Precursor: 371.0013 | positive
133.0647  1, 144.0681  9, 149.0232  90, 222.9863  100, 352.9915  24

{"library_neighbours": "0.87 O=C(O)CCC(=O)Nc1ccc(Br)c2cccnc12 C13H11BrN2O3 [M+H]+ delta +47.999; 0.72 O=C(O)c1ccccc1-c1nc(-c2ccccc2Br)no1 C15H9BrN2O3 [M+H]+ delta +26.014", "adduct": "[M+H]+", "formula": "C17H11BrN2O3", "smiles": "O=C(O)c1ccccc1C(=O)Nc1ccc(Br)c2cccnc12", "name": "2-[(5-bromoquinolin-8-yl)carbamoyl]benzoic acid", "instrument": "Orbitrap ID-X", "collision_energy": "NCE 30"}
